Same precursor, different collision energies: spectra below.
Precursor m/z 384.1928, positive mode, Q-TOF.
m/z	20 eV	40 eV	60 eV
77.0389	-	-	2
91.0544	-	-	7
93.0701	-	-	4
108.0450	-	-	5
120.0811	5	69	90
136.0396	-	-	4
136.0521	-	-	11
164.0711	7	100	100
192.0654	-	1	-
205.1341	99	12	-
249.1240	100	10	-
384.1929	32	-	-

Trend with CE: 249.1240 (C13H17N2O3+) dominant early, 164.0711 (C9H10NO2+) dominant late.
- Precursor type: [M+H]+
- Exercise: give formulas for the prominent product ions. 249.1240 C13H17N2O3+, 205.1341 C12H17N2O+, 164.0711 C9H10NO2+, 136.0521 C6H6N3O+, 120.0811 C8H10N+
- So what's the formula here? C21H25N3O4
- Candidate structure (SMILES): CCN(CC(=O)Nc1ccc(C)cc1)CC(=O)Nc1ccc2c(c1)OCCO2
